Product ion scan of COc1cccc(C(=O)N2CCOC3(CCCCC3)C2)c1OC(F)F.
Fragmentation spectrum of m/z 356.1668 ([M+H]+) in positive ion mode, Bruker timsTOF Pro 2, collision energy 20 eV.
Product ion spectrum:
strong (>30%): 336.1614 [C18H23FNO4+] 356.1674 [C18H24F2NO4+]
medium (5-30%): 186.1297 201.0369 [C9H7F2O3+] 242.0835 [C11H13FNO4+] 262.0897 [C11H14F2NO4+]
weak (<5%): 151.0397
CCS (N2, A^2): 177.3
